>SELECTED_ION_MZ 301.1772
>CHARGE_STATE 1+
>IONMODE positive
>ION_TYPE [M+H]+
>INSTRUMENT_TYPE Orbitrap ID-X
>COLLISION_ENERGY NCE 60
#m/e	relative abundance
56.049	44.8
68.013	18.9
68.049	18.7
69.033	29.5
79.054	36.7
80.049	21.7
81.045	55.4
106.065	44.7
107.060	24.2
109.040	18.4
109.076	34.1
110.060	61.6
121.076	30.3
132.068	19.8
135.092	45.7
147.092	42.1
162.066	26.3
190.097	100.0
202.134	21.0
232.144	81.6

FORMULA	C15H20N6O
SMILES	O=C(CCCn1cncn1)N1CCn2nc(C3CC3)cc2C1
